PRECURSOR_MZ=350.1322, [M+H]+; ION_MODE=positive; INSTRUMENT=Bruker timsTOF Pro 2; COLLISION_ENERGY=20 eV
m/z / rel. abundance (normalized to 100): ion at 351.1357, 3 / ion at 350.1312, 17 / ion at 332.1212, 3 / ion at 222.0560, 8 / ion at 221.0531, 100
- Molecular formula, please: C17H17F2N3O3
- What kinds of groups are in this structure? carboxylic acid; amide; benzene ring; piperidine; pyrazole; aryl fluoride
- Putative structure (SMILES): Cn1cc(C(=O)N2CCCC(C(=O)O)C2)c(-c2ccc(F)cc2F)n1
